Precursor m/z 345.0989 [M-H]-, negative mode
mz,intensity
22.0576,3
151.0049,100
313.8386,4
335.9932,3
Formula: C14H15ClN8O
Precursor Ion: C14H14ClN8O-
Smiles: CC(C)c1nnc(CNC(=O)c2ccc(-n3cnnn3)cc2Cl)[nH]1
Instrument: Bruker timsTOF Pro 2
Collision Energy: 60 eV
Ccs: 204.8
